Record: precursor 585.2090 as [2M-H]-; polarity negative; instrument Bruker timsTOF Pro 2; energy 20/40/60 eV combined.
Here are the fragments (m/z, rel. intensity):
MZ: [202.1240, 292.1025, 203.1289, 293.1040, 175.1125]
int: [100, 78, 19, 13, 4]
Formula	C15H19NO3S
Smiles	CC(C)(C)c1ccc(C(=O)N2CSCC2C(=O)O)cc1
Name	3-(4-tert-butylbenzoyl)-1,3-thiazolidine-4-carboxylic acid
